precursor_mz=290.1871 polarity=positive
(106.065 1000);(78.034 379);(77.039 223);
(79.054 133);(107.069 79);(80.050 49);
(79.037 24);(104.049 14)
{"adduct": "[M+H]+", "neutral_mass": "289.1790", "formula": "C16H23N3O2", "fragments": "106.065 C7H8N+; 80.050 C5H6N+; 79.054 C6H7+; 78.034 C5H4N+; 77.039 C6H5+", "name": "2-[1-(3-ethylpyridine-2-carbonyl)azepan-4-yl]acetamide", "smiles": "CCc1cccnc1C(=O)N1CCCC(CC(N)=O)CC1", "instrument": "Bruker timsTOF Pro 2", "collision_energy": "60 eV", "ccs": "163.7"}
